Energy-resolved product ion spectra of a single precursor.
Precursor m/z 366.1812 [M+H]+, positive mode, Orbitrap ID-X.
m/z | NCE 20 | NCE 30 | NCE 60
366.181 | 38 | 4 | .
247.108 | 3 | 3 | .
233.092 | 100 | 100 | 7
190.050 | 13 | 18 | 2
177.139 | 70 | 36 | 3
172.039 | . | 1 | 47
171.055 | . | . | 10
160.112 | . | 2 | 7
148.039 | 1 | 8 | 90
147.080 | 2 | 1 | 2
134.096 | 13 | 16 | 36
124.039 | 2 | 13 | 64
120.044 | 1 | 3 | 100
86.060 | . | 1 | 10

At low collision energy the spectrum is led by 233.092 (C12H13N2O3+); at high energy, 120.044 (C7H6NO+) takes over.
Q: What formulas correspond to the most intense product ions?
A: 233.092 C12H13N2O3+, 190.050 C10H8NO3+, 177.139 C11H17N2+, 172.039 C10H6NO2+, 148.039 C8H6NO2+, 134.096 C9H12N+, 124.039 C6H6NO2+, 120.044 C7H6NO+
Q: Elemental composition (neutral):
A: C21H23N3O3
Q: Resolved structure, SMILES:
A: CN1CCN(C(=O)CC2Oc3ccccc3NC2=O)C(c2ccccc2)C1
Q: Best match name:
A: 2-[2-(4-methyl-2-phenylpiperazin-1-yl)-2-oxoethyl]-3,4-dihydro-2H-1,4-benzoxazin-3-one
